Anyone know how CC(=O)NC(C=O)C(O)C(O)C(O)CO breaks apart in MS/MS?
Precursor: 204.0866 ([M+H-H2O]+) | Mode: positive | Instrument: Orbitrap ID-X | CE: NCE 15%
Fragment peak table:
**TALL** 60.044 [C2H6NO+]; 126.055 [C6H8NO2+]; 138.055 [C7H8NO2+]; 144.065 [C6H10NO3+]; 186.076 [C8H12NO4+]
**MEDIUM** 84.044 [C4H6NO+]; 96.044 [C5H6NO+]; 97.028 [C5H5O2+]; 98.060 [C5H8NO+]; 127.038 [C6H7O3+]; 168.065 [C8H10NO3+]; 204.087 [C8H14NO5+]
**SHORT** 43.018 [C2H3O+]; 80.049 [C5H6N+]; 108.044 [C6H6NO+]; 109.028 [C6H5O2+]; 150.054 [C8H8NO2+]
